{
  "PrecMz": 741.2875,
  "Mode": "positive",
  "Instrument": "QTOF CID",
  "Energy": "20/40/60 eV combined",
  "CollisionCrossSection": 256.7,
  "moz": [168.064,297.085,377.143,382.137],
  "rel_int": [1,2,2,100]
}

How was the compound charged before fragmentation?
[2M+Na]+
Exact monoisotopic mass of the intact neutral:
359.1481
Q: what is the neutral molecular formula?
C18H21N3O5
Parent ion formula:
C36H42N6NaO10+
What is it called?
2-(4-{2-[3-(propan-2-yl)-1,2,4-oxadiazol-5-yl]benzoyl}morpholin-2-yl)acetic acid
Which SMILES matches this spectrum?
CC(C)c1noc(-c2ccccc2C(=O)N2CCOC(CC(=O)O)C2)n1
